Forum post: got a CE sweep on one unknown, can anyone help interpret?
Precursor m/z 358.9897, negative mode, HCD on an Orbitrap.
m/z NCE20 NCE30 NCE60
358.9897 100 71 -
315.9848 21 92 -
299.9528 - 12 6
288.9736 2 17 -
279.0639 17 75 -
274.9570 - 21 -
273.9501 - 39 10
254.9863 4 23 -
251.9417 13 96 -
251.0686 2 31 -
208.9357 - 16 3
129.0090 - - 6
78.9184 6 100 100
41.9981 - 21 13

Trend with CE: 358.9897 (C13H8BrN6O2-) dominant early, 78.9184 (Br-) dominant late.
ADDUCT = [M-H]-
FRAGMENTS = 279.0639 C13H7N6O2-; 251.0686 C12H7N6O-; 208.9357 C7H2BrN2O-; 78.9184 Br-; 41.9981 CNO-
FORMULA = C13H9BrN6O2
SMILES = Cn1cc(-c2noc(-c3cc(Br)cc4[nH]c(=O)[nH]c34)n2)cn1
NAME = 6-bromo-4-[3-(1-methyl-1H-pyrazol-4-yl)-1,2,4-oxadiazol-5-yl]-2,3-dihydro-1H-1,3-benzodiazol-2-one
